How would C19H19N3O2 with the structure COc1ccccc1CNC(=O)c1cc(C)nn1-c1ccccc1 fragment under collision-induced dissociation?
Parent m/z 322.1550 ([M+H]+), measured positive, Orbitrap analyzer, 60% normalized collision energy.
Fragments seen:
strong (>30%): 91.0541 [C7H7+] 121.0646 [C8H9O+]
medium (5-30%): 93.0697 [C7H9+] 109.0647 [C7H9O+] 119.0602 159.0915 [C10H11N2+] 185.0708 [C11H9N2O+]
weak (<5%): 65.0385 [C5H5+] 77.0387 [C6H5+] 95.0490 [C6H7O+] 107.0490 [C7H7O+] 117.0571 [C8H7N+] 118.0649 [C8H8N+] 122.0599 [C7H8NO+]
